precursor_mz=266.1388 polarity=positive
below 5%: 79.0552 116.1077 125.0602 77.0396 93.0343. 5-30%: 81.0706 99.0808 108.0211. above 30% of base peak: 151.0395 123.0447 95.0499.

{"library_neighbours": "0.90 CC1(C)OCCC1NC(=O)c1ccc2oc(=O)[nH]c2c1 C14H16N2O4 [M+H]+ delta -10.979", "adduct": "[M+H]+", "neutral_mass": "265.1314", "formula": "C14H19NO4", "precursor_ion": "C14H20NO4+", "groups": "amide; phenol; methoxy; benzene ring", "smiles": "COc1ccc(O)c(C(=O)NC2CCCOCC2)c1", "instrument": "Bruker timsTOF Pro 2", "collision_energy": "40 eV", "ccs": "160.2"}
